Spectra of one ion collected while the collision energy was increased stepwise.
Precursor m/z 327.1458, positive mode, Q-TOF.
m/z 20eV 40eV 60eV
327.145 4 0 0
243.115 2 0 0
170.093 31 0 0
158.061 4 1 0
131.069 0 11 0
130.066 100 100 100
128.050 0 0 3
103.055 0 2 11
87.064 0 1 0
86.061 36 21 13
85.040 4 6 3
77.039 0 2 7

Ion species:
[M+H]+
Annotate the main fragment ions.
170.093 C7H12N3O2+; 130.066 C9H8N+; 86.061 C4H8NO+
Formula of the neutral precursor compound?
C17H18N4O3
Molecular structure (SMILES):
Cc1nnc(C2COCCN2C(=O)Cc2c[nH]c3ccccc23)o1
